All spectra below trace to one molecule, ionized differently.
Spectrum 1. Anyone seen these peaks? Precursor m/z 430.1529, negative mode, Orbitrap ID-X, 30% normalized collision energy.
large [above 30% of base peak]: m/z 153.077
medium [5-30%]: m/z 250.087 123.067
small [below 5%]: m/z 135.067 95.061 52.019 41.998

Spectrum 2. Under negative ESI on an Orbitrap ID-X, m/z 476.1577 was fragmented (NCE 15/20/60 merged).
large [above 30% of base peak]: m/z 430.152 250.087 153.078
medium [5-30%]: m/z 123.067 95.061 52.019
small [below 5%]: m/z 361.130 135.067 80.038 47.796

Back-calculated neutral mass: 431.1602 from 430.1529 as [M-H]-, 431.1595 from 476.1577 as [M+HCOO]-.
Q: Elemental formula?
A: C23H21N5O4
Q: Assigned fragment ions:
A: from the [M-H]- precursor, 250.087 C16H12NO2-; 153.077 C6H9N4O-; 123.067 C5H7N4-
Q: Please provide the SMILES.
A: COC(=O)c1cccc(C#Cc2cccc(NC(=O)N3CCn4nnc(CO)c4C3)c2)c1
